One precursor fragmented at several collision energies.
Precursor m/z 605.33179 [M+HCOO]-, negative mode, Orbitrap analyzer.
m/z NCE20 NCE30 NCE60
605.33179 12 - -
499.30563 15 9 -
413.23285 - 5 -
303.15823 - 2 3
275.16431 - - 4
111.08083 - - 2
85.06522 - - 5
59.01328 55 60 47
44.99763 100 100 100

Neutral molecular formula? C32H48O8
Is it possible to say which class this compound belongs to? Lipids and lipid-like molecules > Steroids and steroid derivatives
Identify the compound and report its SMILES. C1(=O)CC2(C)C(C(C)(O)C(=O)C=CC(C)(C)OC(C)=O)C(O)CC2(C)C2CC=C3C(CC(O)C(O)C3(C)C)C12C
What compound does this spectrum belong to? CUCURBITACIN Q1
